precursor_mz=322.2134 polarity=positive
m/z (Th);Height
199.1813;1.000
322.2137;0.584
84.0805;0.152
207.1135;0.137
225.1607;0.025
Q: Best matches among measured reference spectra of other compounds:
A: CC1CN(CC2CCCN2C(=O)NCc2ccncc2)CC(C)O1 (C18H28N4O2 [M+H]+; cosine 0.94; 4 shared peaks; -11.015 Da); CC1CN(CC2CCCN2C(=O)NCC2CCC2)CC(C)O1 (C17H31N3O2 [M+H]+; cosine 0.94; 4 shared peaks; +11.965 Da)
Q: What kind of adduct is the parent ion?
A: [M+H]+
Q: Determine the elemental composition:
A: C17H27N3O3
Q: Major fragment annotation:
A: 207.1135 C11H15N2O2+, 199.1813 C11H23N2O+, 84.0805 C5H10N+
Q: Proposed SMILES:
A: CC1CN(CC2CCCN2C(=O)NCc2ccco2)CC(C)O1
Q: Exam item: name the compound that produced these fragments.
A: 2-[(2,6-dimethylmorpholin-4-yl)methyl]-N-[(furan-2-yl)methyl]pyrrolidine-1-carboxamide
Q: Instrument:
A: Bruker timsTOF Pro 2
Q: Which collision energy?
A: 20 eV
Q: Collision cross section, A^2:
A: 178.2
